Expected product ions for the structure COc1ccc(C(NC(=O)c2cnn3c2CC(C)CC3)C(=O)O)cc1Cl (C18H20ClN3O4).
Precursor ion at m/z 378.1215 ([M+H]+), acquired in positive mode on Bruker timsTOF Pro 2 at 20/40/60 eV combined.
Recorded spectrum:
378.1221 100 C18H21ClN3O4+
163.0869 37 C9H11N2O+
137.1077 20 C8H13N2+
170.0372 12 C8H9ClNO+
180.1135 12 C9H14N3O+
171.0225 11
199.0160 10 C9H8ClO3+
143.0262 8 C7H8ClO+
81.0453 8 C4H5N2+
164.0473 8
332.1164 7 C17H19ClN3O2+
108.0576 7
155.0247 7
121.0400 6 C6H5N2O+
135.0920 5 C8H11N2+
95.0609 4 C5H7N2+
149.0236 3 C8H5O3+
196.0161 3 C9H7ClNO2+
Collision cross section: 199.3
